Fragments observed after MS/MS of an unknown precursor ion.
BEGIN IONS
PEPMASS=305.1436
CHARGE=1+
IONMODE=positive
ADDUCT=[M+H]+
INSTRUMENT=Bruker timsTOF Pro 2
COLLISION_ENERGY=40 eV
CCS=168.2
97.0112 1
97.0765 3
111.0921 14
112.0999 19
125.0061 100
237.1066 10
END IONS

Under [M+H]+, neutral M equals 305.1436 - 1.0073 = 304.1363 Da.
Elemental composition C15H20N4OS (+1.8 ppm, RDBE 8), picked from 31 formulas within 10 ppm.
Top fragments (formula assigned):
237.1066 C12H17N2OS+, loss of C3H4N2
125.0061 C6H5OS+, loss of C9H16N4
112.0999 C6H12N2+, loss of C9H9N2OS
111.0921 C6H11N2+, loss of C9H10N2OS
Substructures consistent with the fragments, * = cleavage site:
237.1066 *C1CN(C(=O)c2ccc(C)s2)CCN1CC
125.0061 *C(=O)c1ccc(C)s1
112.0999 *C1CN(*)CCN1CC
111.0921 *C1CN(*)CCN1CC
Compound: CCN1CCN(C(=O)c2ccc(C)s2)CC1c1ncc[nH]1; Formula: C15H20N4OS
